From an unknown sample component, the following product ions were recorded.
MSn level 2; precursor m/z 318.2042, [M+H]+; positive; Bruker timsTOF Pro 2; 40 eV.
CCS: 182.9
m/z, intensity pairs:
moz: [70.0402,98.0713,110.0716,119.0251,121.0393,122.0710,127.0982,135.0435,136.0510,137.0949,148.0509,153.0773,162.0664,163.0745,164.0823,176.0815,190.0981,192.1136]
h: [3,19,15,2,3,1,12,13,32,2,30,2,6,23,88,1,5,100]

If [M+H]+ is correct, the neutral compound is 318.2042 - 1.0073 = 317.1969 Da.
Candidates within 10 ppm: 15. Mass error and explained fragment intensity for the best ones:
C17H26F3NO +0.9 ppm, 99%
C15H23N7O +1.6 ppm, 100%
C10H23F4N7 +5.7 ppm, 75%
C19H27NO3 -6.8 ppm, 99%
m/z 121.0393 cannot arise from C19H27NO3, but from C15H23N7O it is readily C6H5N2O+.
The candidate C15H23N7O wins on explained fragment intensity; error +1.6 ppm, RDBE 8.
So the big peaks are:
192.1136 C10H14N3O+, loss of C5H10N4
164.0823 C8H10N3O+, loss of C7H14N4
148.0509 C7H6N3O+, loss of C8H18N4
136.0510 C6H6N3O+, loss of C9H18N4
127.0982 C5H11N4+, loss of C10H13N3O
110.0716 C5H8N3+, loss of C10H16N4O
98.0713 C4H8N3+, loss of C11H16N4O
Cleavage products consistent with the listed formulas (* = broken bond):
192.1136 *C(=O)Nc1ccc(N(CC)CC)nc1
148.0509 *CNC(=O)Nc1ccc(*)nc1
136.0510 *NC(=O)Nc1ccc(*)nc1
127.0982 *NCc1nncn1CC
Solution: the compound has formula C15H23N7O and SMILES CCN(CC)c1ccc(NC(=O)NCc2nncn2CC)cn1.
